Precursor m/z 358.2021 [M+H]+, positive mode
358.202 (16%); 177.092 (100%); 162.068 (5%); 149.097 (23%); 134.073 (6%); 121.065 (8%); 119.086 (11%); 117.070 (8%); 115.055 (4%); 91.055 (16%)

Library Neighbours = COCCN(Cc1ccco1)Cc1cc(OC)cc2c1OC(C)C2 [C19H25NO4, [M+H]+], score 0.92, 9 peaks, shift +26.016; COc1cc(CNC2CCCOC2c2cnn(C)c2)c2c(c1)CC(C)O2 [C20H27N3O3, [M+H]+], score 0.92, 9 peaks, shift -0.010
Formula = C21H27NO4
Precursor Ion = C21H28NO4+
Diagnostic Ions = 91.055 = benzyl/tropylium
Groups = alcohol, methoxy, tertiary amine, benzene ring
Smiles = COc1cc2c(c(CN(CCO)Cc3ccccc3OC)c1)OC(C)C2
Name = 2-{[(5-methoxy-2-methyl-2,3-dihydro-1-benzofuran-7-yl)methyl][(2-methoxyphenyl)methyl]amino}ethan-1-ol
Instrument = Bruker timsTOF Pro 2
Collision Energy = 20/40/60 eV combined
Ccs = 183.3
